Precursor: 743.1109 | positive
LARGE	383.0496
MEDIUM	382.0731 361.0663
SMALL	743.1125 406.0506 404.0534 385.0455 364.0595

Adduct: [2M+Na]+
Neutral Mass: 360.0602
Formula: C17H16N2O3S2
Fragments: 383.0496 C17H16N2NaO3S2+
Instrument: Bruker timsTOF Pro 2
Collision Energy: 20 eV
Ccs: 257.3
